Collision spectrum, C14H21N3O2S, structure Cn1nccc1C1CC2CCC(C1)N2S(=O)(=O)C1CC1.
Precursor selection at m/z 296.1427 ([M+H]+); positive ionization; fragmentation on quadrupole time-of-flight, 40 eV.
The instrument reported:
STRONG, 30-100%: 296.143, 123.092
MEDIUM, 5-30%: 122.097, 110.084, 109.077, 95.061
WEAK, 0-5%: 93.071, 83.062
